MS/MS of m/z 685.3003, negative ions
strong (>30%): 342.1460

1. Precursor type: [2M-H]-
2. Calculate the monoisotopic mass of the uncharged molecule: 343.1532
3. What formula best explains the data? C18H21N3O4
4. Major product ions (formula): 342.1460 C18H20N3O4-
5. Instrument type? Bruker timsTOF Pro 2
6. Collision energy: 20 eV
7. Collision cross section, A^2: 248.5
